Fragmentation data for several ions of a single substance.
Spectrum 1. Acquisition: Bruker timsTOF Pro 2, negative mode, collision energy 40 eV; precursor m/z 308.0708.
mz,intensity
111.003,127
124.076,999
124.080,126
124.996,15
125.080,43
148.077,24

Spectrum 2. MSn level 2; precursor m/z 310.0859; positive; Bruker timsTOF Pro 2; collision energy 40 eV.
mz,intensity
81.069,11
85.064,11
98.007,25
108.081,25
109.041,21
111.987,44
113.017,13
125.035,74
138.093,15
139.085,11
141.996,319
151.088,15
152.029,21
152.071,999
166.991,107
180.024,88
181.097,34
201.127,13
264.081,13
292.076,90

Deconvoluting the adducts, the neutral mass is 309.0781 from 308.0708 as [M-H]-; 309.0786 from 310.0859 as [M+H]+.
What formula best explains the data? C13H15N3O4S. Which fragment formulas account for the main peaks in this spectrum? from the [M-H]- precursor, 124.076 C7H10NO-; 111.003 C4H3N2S-. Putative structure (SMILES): C(=O)(NCc1nc(C(=O)O)cs1)c1cc(C(C)(C)C)on1.
